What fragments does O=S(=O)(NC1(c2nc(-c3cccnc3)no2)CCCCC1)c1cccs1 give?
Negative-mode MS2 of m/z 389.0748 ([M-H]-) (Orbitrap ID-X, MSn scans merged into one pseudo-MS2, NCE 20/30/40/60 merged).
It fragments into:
pico 242.0314 intens. 100 = C10H12NO2S2- | pico 41.9981 intens. 97 | pico 82.9961 intens. 90 = C4H3S- |
pico 63.9623 intens. 65 = O2S- | pico 389.0749 intens. 36 = C17H17N4O3S2- | pico 61.9879 intens. 22 |
pico 178.0695 intens. 14 | pico 81.9883 intens. 7 = C4H2S- | pico 44.9980 intens. 7 |
pico 174.9555 intens. 5 | pico 64.9702 intens. 4 = HO2S- | pico 151.0588 intens. 4 |
pico 40.0191 intens. 3 | pico 97.0118 intens. 2
